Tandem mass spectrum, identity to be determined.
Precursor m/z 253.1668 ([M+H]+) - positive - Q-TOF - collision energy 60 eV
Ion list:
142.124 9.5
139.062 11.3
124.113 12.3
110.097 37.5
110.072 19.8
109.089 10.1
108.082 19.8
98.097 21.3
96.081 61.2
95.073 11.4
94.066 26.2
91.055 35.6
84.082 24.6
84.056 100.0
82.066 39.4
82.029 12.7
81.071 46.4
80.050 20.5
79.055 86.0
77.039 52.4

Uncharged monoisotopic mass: 252.1586
Precursor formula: C12H21N4O2+
Assign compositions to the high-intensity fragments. 96.081 C6H10N+, 84.056 C3H6N3+, 79.055 C6H7+
Looking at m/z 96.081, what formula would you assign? C6H10N+
What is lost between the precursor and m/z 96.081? C6H11N3O2
Any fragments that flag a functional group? 84.082 = tetrahydropyridinium (piperidine type)
Formula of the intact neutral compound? C12H20N4O2
RDBE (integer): 5
What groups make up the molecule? amide; alcohol; piperidine
What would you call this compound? [3-ethyl-1-(1-methyl-1H-1,2,3-triazole-5-carbonyl)piperidin-3-yl]methanol
What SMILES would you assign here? CCC1(CO)CCCN(C(=O)c2cnnn2C)C1
